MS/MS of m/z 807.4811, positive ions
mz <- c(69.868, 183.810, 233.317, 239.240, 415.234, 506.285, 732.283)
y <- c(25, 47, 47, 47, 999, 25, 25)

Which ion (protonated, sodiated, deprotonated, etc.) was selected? [2M+Na]+. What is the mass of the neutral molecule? 392.2464. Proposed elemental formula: C25H32N2O2. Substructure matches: amide, benzene ring, piperidine, pyrrolidine. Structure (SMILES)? c1cccc2c(CC3CCCN3C(=O)C3CCN(C(=O)CCC)CC3)cccc12. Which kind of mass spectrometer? Bruker timsTOF Pro 2. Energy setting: 40 eV. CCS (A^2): 222.8.
